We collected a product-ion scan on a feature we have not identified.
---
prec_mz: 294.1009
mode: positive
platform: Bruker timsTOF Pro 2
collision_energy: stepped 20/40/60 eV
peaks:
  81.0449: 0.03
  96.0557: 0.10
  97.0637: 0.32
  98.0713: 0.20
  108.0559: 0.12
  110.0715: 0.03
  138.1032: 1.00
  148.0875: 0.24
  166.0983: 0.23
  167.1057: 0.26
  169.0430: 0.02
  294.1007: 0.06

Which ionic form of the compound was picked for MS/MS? [M+H]+
Neutral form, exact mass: 293.0931
Elemental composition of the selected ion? C14H17ClN3O2+
MS2 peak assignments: 166.0983 C8H12N3O+, 148.0875 C8H10N3+, 138.1032 C7H12N3+, 108.0559 C5H6N3+, 98.0713 C4H8N3+, 96.0557 C4H6N3+, 81.0449 C4H5N2+
What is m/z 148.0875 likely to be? C8H10N3+
Going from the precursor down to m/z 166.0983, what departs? C6H5ClO
Write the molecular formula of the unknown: C14H16ClN3O2
Rings/DBs: 8
Which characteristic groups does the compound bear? amide; benzene ring; pyrazole; aryl chloride
Report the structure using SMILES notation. c1cc(Cl)ccc1OC(C)(C)C(=O)Nc1ccn(C)n1
